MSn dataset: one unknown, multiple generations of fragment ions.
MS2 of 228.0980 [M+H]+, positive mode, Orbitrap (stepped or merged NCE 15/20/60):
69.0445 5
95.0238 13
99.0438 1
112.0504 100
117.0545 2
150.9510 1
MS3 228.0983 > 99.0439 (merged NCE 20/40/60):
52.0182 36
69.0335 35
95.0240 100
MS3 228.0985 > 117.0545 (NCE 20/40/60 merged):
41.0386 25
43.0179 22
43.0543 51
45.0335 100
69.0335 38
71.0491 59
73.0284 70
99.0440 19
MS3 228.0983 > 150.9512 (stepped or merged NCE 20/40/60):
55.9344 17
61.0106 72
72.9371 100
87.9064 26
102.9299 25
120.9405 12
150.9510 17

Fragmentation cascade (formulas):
C9H14N3O4+ -(C4H7N3O2)-> C5H7O2+
C9H14N3O4+ -(C4H5N3O)-> C5H9O3+
FORMULA	C9H13N3O4
CLASS	Nucleosides, nucleotides, and analogues > Pyrimidine nucleosides > Pyrimidine 2-deoxyribonucleosides
SMILES	O=c1nc(N)ccn1C1CC(O)C(CO)O1
